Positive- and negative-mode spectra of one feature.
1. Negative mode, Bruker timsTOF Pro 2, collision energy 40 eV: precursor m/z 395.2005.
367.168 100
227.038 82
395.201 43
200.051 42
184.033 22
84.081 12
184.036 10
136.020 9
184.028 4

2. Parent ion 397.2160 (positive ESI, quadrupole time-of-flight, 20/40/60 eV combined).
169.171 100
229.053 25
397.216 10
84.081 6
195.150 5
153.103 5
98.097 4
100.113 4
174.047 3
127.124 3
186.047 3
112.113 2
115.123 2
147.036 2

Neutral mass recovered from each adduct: 396.2078 from 395.2005 as [M-H]-; 396.2087 from 397.2160 as [M+H]+.
Which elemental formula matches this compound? C21H25FN6O. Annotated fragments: from the [M+H]+ precursor, 229.053 C11H6FN4O+; 195.150 C11H19N2O+; 169.171 C10H21N2+; 153.103 C8H13N2O+; 84.081 C5H10N+. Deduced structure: C1CCC1N1CCN(C(=O)Nc2ccn(-c3cccc(F)c3C#N)n2)CC(C)C1.
